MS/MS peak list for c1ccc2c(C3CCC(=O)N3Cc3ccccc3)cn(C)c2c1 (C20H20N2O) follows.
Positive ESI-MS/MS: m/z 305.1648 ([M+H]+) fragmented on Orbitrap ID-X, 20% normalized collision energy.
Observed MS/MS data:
STRONG, >30%	91.054 [C7H7+]; 170.096 [C12H12N+]; 198.091 [C13H12NO+]; 200.107 [C13H14NO+]; 305.165 [C20H21N2O+]
MEDIUM, 5-30%	84.044 [C4H6NO+]; 108.081 [C7H10N+]; 174.091 [C11H12NO+]; 222.128; 260.143 [C19H18N+]; 288.138 [C20H18NO+]
WEAK, <5%	106.065 [C7H8N+]
